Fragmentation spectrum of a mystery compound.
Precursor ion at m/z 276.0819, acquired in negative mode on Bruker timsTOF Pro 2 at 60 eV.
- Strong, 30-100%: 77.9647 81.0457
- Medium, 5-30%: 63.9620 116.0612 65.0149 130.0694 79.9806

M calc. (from [M-H]-): 276.0819 + 1.0073 = 277.0892 Da
31 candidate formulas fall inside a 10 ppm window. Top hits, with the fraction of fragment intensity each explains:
C10H16FN3O3S -1.7 ppm, 100%
C13H15N3O2S +2.4 ppm, 100%
C10H19N3O2S2 -9.7 ppm, 100%
Equally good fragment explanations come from C13H15N3O2S and C10H19N3O2S2. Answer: C13H15N3O2S, with +2.4 ppm error and RDBE 8.
Assign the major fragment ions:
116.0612 C9H8-, loss of C4H6N3O2S
81.0457 C4H5N2-, loss of C9H9NO2S
79.9806 H2NO2S-, loss of C13H12N2
77.9647 NO2S-, loss of C13H14N2
65.0149 C3HN2-, loss of C10H13NO2S
63.9620 O2S-, loss of C13H14N3
Bond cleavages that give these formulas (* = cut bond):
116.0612 *C1CCc2ccccc21
81.0457 *c1cnn(C)c1
79.9806 *NS(*)(=O)=O
77.9647 *NS(*)(=O)=O
Our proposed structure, Cn1cc(S(=O)(=O)NC2CCc3ccccc32)cn1, matches the formula C13H15N3O2S.
